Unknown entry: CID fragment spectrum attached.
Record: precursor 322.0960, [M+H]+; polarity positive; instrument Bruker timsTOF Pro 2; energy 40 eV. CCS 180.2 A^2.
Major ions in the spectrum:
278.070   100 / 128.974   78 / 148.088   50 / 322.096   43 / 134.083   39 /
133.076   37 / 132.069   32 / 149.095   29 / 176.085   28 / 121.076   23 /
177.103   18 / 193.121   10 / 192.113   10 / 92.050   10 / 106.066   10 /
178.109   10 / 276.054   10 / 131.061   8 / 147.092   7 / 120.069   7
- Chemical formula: C15H16ClN3O3
- Output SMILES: o1c(Cl)ccc1C(=O)NCc1ccnc(N2CCOCC2)c1
